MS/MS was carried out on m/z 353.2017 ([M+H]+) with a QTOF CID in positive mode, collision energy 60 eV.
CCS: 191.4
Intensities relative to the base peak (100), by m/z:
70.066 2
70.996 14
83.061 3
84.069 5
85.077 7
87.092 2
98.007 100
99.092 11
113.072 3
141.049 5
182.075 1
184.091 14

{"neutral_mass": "352.1933", "precursor_ion": "C17H29N4O2S+", "fragments": "184.091 C8H14N3S+; 99.092 C5H11N2+; 98.007 C4H4NS+", "formula": "C17H28N4O2S", "rdbe": "6", "name": "N-[2-(cyclohexyloxy)ethyl]-4-[(1,3-thiazol-4-yl)methyl]piperazine-1-carboxamide", "smiles": "O=C(NCCOC1CCCCC1)N1CCN(Cc2cscn2)CC1"}
